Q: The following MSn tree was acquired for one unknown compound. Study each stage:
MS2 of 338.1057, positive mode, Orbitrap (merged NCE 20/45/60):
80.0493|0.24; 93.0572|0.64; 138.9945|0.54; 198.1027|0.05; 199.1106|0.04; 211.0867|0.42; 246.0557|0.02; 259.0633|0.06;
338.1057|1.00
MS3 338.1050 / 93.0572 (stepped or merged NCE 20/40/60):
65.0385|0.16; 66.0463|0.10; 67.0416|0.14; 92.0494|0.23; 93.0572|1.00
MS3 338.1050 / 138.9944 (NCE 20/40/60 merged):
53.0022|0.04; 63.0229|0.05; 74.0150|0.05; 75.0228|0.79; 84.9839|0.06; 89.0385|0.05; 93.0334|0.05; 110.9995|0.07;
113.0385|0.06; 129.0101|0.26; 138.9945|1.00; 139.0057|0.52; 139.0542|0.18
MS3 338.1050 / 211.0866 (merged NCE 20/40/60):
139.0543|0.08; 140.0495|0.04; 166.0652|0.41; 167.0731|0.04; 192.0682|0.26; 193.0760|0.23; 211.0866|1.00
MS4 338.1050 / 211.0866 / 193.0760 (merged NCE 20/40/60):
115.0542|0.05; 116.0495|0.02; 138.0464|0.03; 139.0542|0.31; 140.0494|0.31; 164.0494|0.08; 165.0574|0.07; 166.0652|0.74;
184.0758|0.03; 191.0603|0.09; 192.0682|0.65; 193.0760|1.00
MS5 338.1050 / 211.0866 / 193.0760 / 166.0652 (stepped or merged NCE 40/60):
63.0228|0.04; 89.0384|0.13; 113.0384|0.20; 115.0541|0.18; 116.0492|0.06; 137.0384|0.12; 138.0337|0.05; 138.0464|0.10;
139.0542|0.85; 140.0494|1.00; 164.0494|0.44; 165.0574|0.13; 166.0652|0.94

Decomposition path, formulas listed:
C19H17ClN3O+, minus C13H10ClN2O gives C6H7N+
C19H17ClN3O+, minus C12H13N3 gives C7H4ClO+
C19H17ClN3O+, minus C6H6ClN gives C13H11N2O+, minus H2O gives C13H9N2+, minus CHN gives C12H8N+
Adduct:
[M+H]+
Provide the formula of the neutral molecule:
C19H16ClN3O
Identify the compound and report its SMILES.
C(Nc1cccc(NC(=O)c2ccccc2Cl)c1)c1ccncc1
